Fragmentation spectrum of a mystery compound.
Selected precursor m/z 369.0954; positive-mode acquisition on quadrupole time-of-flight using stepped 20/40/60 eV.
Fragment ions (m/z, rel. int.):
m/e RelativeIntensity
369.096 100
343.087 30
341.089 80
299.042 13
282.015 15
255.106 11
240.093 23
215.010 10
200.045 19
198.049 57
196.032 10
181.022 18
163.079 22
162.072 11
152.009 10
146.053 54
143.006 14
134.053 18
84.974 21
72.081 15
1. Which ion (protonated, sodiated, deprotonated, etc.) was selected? [M+H]+
2. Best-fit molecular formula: C16H18ClFN4OS
3. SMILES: CC(C)N1CCC(NC(=O)c2csnn2)C1c1ccc(Cl)c(F)c1
